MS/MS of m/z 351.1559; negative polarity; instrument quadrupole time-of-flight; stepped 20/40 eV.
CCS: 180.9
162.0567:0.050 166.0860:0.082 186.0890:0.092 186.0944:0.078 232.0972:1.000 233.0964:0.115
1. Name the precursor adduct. [M+HCOO]-
2. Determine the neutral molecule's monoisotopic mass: 306.1580
3. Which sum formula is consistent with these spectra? C16H22N2O4
4. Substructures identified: amide; alcohol; piperidine; furan
5. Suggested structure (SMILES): CNC(=O)CC1(O)CCCN(C(=O)c2ccoc2C2CC2)C1
